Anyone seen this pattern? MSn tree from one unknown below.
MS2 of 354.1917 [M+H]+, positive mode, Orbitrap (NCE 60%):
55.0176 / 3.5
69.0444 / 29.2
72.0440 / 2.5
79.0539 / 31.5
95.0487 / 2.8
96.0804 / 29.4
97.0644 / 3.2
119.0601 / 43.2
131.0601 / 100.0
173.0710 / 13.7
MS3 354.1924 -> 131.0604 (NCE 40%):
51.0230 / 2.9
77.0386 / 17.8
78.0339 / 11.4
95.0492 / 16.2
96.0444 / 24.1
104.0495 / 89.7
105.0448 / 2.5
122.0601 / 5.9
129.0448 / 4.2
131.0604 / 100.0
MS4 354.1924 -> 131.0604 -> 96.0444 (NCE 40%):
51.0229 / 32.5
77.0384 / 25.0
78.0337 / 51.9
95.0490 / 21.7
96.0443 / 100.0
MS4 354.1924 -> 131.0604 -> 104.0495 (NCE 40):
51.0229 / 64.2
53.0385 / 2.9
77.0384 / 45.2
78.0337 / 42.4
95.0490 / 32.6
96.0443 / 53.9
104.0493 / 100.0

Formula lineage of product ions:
C19H24N5O2+ -(C11H17N3O2)-> C8H7N2+ -(CHN)-> C7H6N+
FORMULA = C19H23N5O2
SMILES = O=C(CCn1ccc2cccnc21)NC1CC(Cn2cccn2)CC1O
